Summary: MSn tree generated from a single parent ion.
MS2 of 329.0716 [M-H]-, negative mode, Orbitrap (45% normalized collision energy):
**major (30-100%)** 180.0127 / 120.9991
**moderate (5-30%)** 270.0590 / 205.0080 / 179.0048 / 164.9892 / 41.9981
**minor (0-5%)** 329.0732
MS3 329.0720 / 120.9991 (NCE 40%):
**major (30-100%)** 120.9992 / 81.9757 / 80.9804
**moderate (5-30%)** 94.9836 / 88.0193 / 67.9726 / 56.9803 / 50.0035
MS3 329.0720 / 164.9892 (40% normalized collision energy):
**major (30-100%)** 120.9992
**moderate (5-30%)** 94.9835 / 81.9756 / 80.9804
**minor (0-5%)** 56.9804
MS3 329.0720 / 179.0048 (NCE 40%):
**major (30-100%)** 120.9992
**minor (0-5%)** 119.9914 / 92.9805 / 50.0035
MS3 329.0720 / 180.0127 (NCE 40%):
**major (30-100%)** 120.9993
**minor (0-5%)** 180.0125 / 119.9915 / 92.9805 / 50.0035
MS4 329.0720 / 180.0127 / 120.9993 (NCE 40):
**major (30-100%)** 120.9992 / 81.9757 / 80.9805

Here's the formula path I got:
C15H13N4O3S-, minus C9H10N3O3 gives C6H3NS-
C15H13N4O3S-, minus C8H10N3O gives C7H3NO2S-
C15H13N4O3S-, minus C7H8N3O gives C8H5NO2S-
C15H13N4O3S-, minus C7H7N3O gives C8H6NO2S-, minus C2H3O2 gives C6H3NS-
{"formula": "C15H14N4O3S", "smiles": "COC(=O)c1cc2[nH]c(C(=O)N3Cc4cnn(C)c4C3)cc2s1"}
